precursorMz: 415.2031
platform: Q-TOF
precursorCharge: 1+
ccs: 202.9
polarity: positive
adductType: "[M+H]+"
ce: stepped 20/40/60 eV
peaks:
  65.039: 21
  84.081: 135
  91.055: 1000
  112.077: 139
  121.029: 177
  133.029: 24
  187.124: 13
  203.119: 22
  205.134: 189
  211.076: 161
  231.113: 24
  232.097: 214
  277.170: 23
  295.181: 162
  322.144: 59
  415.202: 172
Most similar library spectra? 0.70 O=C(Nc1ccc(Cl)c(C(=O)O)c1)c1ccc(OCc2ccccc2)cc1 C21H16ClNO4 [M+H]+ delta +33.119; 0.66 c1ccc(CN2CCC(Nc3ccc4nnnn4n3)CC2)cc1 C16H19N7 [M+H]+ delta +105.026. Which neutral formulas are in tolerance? C26H26N2O3 (+3.6 ppm), C24H28F2N2S (+4.1 ppm), C23H30ClF3O (+5.1 ppm), C16H36ClN4O2PS (-6.5 ppm); 112 CHNOPSFCl formulas within 10 ppm. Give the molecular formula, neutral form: C26H26N2O3. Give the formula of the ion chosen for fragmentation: C26H27N2O3+. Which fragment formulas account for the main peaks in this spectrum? 295.181 C19H23N2O+; 232.097 C13H14NO3+; 205.134 C12H17N2O+; 121.029 C7H5O2+; 91.055 C7H7+. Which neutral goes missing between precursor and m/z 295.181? C7H4O2. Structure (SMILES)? O=C(Nc1ccccc1)C1CCN(C(=O)c2ccccc2OCc2ccccc2)CC1.
